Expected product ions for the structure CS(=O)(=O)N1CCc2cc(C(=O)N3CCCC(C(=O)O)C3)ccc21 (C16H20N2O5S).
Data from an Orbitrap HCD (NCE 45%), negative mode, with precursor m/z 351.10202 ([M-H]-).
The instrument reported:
major, over 30%: m/z 173.07132 [C10H9N2O-], 228.12592
moderate, 5 to 30%: m/z 78.98537 [CH3O2S-], 132.04481 [C8H6NO-], 162.05867, 174.07912 [C10H10N2O-], 196.04309 [C9H10NO2S-], 206.06903, 227.11848 [C14H15N2O-], 229.13415 [C14H17N2O-], 307.11084 [C15H19N2O3S-]
minor, up to 5%: m/z 63.96196 [O2S-], 145.05318 [C9H7NO-], 273.12460 [C15H17N2O3-]
